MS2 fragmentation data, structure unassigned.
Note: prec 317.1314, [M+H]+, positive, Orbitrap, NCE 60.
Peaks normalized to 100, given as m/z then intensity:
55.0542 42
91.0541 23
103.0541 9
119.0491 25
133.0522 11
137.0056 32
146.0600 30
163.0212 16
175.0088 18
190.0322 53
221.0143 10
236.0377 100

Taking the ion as [M+H]+, the neutral mass is 317.1314 - 1.0073 = 316.1241 Da.
Within 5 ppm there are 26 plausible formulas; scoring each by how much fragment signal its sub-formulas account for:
C17H20N2O2S -1.3 ppm, 70%
C10H17FN8OS +3.5 ppm, 70%
C14H21FN2O3S -5.0 ppm, 51%
Result: C17H20N2O2S (-1.3 ppm, RDBE 9). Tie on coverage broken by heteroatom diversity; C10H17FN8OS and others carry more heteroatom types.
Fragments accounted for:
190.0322 C10H8NOS+, loss of C7H13NO
175.0088 C9H5NOS+, loss of C8H16NO
91.0541 C7H7+, loss of C10H14N2O2S
55.0542 C4H7+, loss of C13H14N2O2S
Likely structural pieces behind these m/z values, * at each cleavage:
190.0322 *c1csc(-c2ccccc2OC)n1
175.0088 *Oc1ccccc1-c1nc(*)cs1
With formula C17H20N2O2S, the structure that explains the spectrum is N(C(=O)c1csc(-c2ccccc2OC)n1)C1CCCCC1.
